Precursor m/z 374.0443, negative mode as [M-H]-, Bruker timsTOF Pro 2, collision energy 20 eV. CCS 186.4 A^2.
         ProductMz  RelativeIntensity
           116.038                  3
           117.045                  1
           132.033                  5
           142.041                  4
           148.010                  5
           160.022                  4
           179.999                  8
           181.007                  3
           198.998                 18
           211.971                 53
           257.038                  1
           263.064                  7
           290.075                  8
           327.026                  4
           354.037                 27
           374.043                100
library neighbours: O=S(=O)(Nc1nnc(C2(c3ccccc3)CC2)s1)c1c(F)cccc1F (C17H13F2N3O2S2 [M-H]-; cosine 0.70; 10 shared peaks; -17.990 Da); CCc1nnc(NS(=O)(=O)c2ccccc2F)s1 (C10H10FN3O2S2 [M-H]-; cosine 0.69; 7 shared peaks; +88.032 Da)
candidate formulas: C17H14FN3O2S2 (+1.1 ppm), C12H14F4NO6P (+5.6 ppm), C18H4F3N7 (+9.5 ppm), C11H12F2N7O2PS (+9.8 ppm); 162 CHNOPSFCl formulas within 10 ppm
formula: C17H14FN3O2S2
fragments: 354.037 C17H12N3O2S2-, 327.026 C16H11N2O2S2-
groups: sulfonamide, benzene ring, aryl fluoride
smiles: O=S(=O)(Nc1nnc(C2(c3ccccc3)CC2)s1)c1ccccc1F
